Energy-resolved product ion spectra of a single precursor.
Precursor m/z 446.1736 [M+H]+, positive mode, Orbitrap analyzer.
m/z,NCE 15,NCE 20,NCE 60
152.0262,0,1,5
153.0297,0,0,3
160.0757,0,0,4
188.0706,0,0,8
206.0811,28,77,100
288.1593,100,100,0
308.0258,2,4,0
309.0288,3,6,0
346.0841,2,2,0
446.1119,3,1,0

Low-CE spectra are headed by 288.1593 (C17H22NO3+); high-CE spectra are headed by 206.0811 (C11H12NO3+).
Q: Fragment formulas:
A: 288.1593 C17H22NO3+, 206.0811 C11H12NO3+
Q: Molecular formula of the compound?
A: C24H28ClNO5
Q: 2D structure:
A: COc1cc(C2C(C(=O)OC3CCCCC3)=C(C)NC3=C2C(=O)CCC3)cc(Cl)c1O
